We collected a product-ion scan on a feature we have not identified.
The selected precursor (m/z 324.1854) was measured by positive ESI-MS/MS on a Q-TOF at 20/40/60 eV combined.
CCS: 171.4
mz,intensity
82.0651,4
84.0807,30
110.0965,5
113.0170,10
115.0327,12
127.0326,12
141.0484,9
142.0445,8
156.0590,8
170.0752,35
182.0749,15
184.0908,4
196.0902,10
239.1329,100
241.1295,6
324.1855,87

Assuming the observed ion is [M+H]+, M is 324.1854 - 1.0073 = 323.1781 Da.
We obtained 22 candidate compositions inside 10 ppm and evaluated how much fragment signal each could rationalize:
C15H25N5OS +0.4 ppm, 95%
C14H27ClFN3O2 +1.7 ppm, 69%
C13H27FN3O3P +2.2 ppm, 59%
C12H23F2N5O3 +3.8 ppm, 72%
Scoring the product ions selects C15H25N5OS (mass error +0.4 ppm, RDBE 6).
The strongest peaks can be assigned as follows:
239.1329 C11H19N4S+, loss of C4H7NO
196.0902 C9H14N3S+, loss of C6H12N2O
182.0749 C8H12N3S+, loss of C7H14N2O
170.0752 C7H12N3S+, loss of C8H14N2O
127.0326 C5H7N2S+, loss of C10H19N3O
115.0327 C4H7N2S+, loss of C11H19N3O
84.0807 C5H10N+, loss of C10H16N4OS
Annotation: CCc1nsc(N2CCCN(C(C)C(=O)NC3CC3)CC2)n1, C15H25N5OS
